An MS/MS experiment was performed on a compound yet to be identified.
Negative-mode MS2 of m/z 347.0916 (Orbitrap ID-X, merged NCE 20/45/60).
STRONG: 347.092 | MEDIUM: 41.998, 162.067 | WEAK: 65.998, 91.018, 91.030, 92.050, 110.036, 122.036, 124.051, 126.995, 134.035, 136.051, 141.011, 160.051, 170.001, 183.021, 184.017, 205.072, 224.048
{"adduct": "[M-H]-", "formula": "C16H17ClN4O3", "smiles": "COc1cc(C(=O)NC2CCN(c3cc(=O)[nH]cn3)C2)ccc1Cl"}
